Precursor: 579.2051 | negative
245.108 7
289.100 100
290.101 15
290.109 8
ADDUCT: [2M-H]-
FORMULA: C15H15FN2O3
INSTRUMENT: Bruker timsTOF Pro 2
COLLISION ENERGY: 40 eV
CCS: 231.0
